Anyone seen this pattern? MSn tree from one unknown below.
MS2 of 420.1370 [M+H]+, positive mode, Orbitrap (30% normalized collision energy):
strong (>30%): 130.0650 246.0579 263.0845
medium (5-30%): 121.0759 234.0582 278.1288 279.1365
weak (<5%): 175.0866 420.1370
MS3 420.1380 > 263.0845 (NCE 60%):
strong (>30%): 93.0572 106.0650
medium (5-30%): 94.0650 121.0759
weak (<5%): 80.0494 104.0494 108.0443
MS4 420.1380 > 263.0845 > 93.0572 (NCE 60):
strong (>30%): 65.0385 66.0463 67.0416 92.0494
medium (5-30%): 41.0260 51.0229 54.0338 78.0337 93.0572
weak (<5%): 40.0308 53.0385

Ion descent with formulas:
C23H22N3O3S+ -(C10H7NO)-> C13H15N2O2S+ -(C7H8NO2S)-> C6H7N+
Question: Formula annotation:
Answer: C23H21N3O3S
Question: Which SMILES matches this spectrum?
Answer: O=C(Cc1c[nH]c2ccccc12)NCC(c1cccnc1)S(=O)(=O)c1ccccc1
